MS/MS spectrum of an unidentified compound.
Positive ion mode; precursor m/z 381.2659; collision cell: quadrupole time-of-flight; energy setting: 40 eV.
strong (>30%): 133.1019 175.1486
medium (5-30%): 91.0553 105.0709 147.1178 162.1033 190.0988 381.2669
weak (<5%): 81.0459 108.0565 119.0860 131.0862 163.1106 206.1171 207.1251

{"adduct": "[M+H]+", "formula": "C23H32N4O", "smiles": "CC(C)c1ccc(C(NC(=O)C2CCN(c3cnccn3)CC2)C(C)C)cc1"}
